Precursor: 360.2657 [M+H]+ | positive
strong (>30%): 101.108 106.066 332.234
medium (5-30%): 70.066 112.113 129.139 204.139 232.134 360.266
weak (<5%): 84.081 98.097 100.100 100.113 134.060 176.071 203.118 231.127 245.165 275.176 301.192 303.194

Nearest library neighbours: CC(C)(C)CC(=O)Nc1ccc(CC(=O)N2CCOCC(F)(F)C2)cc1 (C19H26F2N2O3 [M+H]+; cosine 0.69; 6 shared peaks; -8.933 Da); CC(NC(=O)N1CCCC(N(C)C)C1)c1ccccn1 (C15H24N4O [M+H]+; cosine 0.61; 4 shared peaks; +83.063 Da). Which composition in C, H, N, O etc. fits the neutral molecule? C21H33N3O2. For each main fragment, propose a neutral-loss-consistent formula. 332.234 C19H30N3O2+, 232.134 C14H18NO2+, 204.139 C13H18NO+, 129.139 C7H17N2+, 112.113 C7H14N+, 106.066 C7H8N+, 101.108 C5H13N2+, 70.066 C4H8N+. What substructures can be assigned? amide; tertiary amine; benzene ring; pyrrolidine. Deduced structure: CCN(C)C1CCN(C(=O)Cc2ccc(NC(=O)CC(C)(C)C)cc2)C1. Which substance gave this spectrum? N-[4-(2-{3-[ethyl(methyl)amino]pyrrolidin-1-yl}-2-oxoethyl)phenyl]-3,3-dimethylbutanamide. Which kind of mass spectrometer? Bruker timsTOF Pro 2. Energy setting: 40 eV. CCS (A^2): 185.0.
